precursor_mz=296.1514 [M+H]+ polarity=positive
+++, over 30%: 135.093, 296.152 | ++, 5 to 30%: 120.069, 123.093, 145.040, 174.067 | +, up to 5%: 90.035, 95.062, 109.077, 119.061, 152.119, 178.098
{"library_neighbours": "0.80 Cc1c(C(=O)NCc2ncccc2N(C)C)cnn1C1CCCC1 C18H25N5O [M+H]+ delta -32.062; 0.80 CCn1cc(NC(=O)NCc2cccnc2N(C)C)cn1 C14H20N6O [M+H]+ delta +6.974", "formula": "C16H17N5O", "rdbe": "11", "smiles": "Cn1ccnc1C1CCN(c2nc3ccccc3c(=O)[nH]2)C1", "name": "2-[3-(1-methyl-1H-imidazol-2-yl)pyrrolidin-1-yl]-3,4-dihydroquinazolin-4-one", "instrument": "Bruker timsTOF Pro 2", "collision_energy": "stepped 20/40/60 eV", "ccs": "166.5"}
